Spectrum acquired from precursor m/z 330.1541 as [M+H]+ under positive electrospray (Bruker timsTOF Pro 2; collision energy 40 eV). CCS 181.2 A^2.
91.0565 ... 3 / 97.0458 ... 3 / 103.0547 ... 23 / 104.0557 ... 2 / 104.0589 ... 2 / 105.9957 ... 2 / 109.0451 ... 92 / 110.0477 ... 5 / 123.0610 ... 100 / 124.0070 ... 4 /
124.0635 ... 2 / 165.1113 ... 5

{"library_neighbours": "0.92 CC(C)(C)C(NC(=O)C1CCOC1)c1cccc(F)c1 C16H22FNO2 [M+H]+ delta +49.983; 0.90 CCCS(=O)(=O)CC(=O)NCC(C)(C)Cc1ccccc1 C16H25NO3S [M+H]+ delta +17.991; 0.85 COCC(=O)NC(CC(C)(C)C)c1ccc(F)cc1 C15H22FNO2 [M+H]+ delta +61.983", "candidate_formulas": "C16H22ClF2N3 (-0.6 ppm), C16H24FNO3S (+2.2 ppm), C19H23NO2S (+5.7 ppm); 40 CHNOPSFCl formulas within 10 ppm", "formula": "C16H24FNO3S", "diagnostic_ions": "109.0451 = fluorobenzyl", "smiles": "CC(C)S(=O)(=O)CC(=O)NC(c1cccc(F)c1)C(C)(C)C"}
